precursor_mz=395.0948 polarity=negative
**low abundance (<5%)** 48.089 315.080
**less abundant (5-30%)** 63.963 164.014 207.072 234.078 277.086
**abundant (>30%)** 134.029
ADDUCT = [M-H]-
FORMULA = C17H21ClN4O3S
FRAGMENTS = 277.086 C13H14ClN4O-, 134.029 C4H8NO2S-, 63.963 O2S-
GROUPS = sulfone, urea, benzene ring, pyrazole, aryl chloride
SMILES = CC(C)c1c(NC(=O)N2CCS(=O)(=O)CC2)cnn1-c1ccccc1Cl
NAME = N-[1-(2-chlorophenyl)-5-(propan-2-yl)-1H-pyrazol-4-yl]-1,1-dioxo-1lambda6-thiomorpholine-4-carboxamide
INSTRUMENT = Bruker timsTOF Pro 2
COLLISION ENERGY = 40 eV
CCS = 203.0
